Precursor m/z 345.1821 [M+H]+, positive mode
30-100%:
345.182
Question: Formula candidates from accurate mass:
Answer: C16H25FN2O5 (+0.2 ppm), C20H20N6 (-0.4 ppm), C17H29O5P (-1.3 ppm), C12H24N8O2S (+1.5 ppm), C14H30FO6P (-4.6 ppm); 27 CHNOPSFCl formulas within 5 ppm
Question: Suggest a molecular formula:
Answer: C20H20N6
Question: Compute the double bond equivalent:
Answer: 14
Question: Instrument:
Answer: Orbitrap ID-X
Question: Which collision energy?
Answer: 20% (normalized)
